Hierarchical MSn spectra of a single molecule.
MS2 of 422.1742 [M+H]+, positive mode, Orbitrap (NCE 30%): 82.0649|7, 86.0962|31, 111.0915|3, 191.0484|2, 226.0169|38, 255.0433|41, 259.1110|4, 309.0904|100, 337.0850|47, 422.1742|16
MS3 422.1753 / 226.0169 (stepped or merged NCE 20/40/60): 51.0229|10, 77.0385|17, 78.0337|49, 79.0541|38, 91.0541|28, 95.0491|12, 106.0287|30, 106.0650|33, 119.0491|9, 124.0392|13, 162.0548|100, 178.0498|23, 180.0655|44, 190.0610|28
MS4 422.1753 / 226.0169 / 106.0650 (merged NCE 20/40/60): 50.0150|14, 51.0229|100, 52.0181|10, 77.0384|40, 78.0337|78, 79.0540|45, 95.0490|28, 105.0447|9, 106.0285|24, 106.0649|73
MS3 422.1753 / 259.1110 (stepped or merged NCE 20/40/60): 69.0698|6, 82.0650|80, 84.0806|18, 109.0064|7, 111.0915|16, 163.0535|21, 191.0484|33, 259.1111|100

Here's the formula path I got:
C20H28N3O5S+, minus C11H20N2O gives C9H8NO4S+, minus C2O4S gives C7H8N+
C20H28N3O5S+, minus C9H9NO2 gives C11H19N2O3S+
1. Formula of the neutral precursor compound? C20H27N3O5S
2. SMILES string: CC1Oc2ccc(S(=O)(=O)N3CCC(C(=O)NC4CCCC4)CC3)cc2NC1=O
3. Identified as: N-cyclopentyl-1-[(2-methyl-3-oxo-3,4-dihydro-2H-1,4-benzoxazin-6-yl)sulfonyl]piperidine-4-carboxamide
